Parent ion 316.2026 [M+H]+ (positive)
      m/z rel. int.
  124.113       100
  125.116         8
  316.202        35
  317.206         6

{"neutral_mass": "315.1947", "formula": "C18H25N3O2", "smiles": "CNC(=O)c1cccc(NC(=O)C(C2CC2)N2CCCC2)c1C", "instrument": "Bruker timsTOF Pro 2", "collision_energy": "20 eV", "ccs": "255.1"}
